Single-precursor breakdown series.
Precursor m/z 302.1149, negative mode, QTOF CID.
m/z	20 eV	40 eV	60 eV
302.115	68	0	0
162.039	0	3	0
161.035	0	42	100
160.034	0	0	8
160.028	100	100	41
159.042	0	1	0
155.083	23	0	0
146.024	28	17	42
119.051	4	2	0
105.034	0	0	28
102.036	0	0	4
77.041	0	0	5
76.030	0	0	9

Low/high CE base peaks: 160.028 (C8H4N2O2-) / 161.035 (C8H5N2O2-).
ADDUCT	[M-H]-
FRAGMENTS	161.035 C8H5N2O2-; 160.028 C8H4N2O2-; 146.024 C8H4NO2-
FORMULA	C15H17N3O4
SMILES	O=C(Cn1[nH]c(=O)c2ccccc2c1=O)NCC1CCOC1
